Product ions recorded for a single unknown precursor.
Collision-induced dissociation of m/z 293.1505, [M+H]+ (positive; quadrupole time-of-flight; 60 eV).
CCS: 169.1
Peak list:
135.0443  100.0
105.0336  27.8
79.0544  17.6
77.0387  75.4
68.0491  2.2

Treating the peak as [M+H]+ leaves a neutral of 293.1505 - 1.0073 = 292.1432 Da.
Accurate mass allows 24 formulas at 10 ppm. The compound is C15H20N2O4 (+3.1 ppm, 7 rings plus double bonds).
My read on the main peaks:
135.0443 C8H7O2+, loss of C7H14N2O2; methylenedioxybenzyl or methoxybenzoyl
105.0336 C7H5O+, loss of C8H16N2O3
79.0544 C6H7+, loss of C9H14N2O4
77.0387 C6H5+, loss of C9H16N2O4; phenyl
Parts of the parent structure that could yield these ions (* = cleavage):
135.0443 *Cc1ccc2c(c1)OCO2
Structure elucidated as CCN(Cc1ccc2c(c1)OCO2)C(=O)C1CC(O)CN1; its formula is C15H20N2O4.
